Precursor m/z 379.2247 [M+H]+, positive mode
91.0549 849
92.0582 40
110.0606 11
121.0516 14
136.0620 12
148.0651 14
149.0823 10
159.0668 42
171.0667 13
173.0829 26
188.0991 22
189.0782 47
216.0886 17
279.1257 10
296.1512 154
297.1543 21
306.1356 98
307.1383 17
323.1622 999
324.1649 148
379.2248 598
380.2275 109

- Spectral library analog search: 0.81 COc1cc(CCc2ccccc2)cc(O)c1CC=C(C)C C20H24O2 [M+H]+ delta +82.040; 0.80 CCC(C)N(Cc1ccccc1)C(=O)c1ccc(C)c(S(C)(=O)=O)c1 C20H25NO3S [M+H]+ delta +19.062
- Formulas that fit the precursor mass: C23H29F3O (+1.0 ppm), C21H26N6O (+1.6 ppm), C10H29ClF2N10O (-2.2 ppm), C17H32ClFN4O2 (-6.2 ppm); 46 CHNOPSFCl formulas within 10 ppm
- Elemental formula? C21H26N6O
- Label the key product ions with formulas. 323.1622 C17H19N6O+; 306.1356 C17H16N5O+; 159.0668 C8H7N4+; 91.0549 C7H7+
- Structure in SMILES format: CC(C)(C)n1ncc2c(NCC3CC(=O)N(Cc4ccccc4)C3)ncnc21
- Which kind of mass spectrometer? Bruker timsTOF Pro 2
- Which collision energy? 20/40/60 eV combined
- Collision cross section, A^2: 191.3
